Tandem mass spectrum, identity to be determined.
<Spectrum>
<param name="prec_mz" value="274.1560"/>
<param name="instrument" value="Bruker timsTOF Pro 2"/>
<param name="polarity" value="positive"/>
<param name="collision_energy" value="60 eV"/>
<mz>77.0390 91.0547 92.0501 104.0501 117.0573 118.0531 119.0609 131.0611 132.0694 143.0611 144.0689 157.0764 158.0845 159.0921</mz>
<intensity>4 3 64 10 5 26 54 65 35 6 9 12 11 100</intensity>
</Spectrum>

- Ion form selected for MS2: [M+H]+
- Neutral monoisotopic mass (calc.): 273.1477
- Precursor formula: C15H20N3O2+
- Formula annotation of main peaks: 159.0921 C10H11N2+; 131.0611 C8H7N2+; 92.0501 C6H6N+
- Suggest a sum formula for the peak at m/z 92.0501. C6H6N+
- Determine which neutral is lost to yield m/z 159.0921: C5H9NO2
- What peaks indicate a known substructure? 77.0390 = phenyl
- Deduce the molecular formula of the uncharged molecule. C15H19N3O2
- Rings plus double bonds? 8
- Does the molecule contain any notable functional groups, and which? amide, benzene ring, imidazole
- Structure, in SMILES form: n1c(C(CC)NC(=O)C2CCOC2)[nH]c2ccccc12
